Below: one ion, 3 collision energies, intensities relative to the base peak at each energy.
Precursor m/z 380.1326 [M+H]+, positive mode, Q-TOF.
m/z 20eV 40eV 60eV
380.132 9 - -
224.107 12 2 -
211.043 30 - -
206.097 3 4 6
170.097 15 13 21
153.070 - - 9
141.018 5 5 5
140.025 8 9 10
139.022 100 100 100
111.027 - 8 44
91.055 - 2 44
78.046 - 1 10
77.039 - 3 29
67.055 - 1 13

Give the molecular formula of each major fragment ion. 224.107 C15H14NO+, 211.043 C10H11O3S+, 170.097 C12H12N+, 139.022 C7H7OS+, 111.027 C6H7S+, 91.055 C7H7+, 77.039 C6H5+
Determine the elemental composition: C22H21NO3S
Which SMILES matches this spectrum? Cc1ccc(S(=O)(=O)CCC(=O)Nc2ccccc2-c2ccccc2)cc1
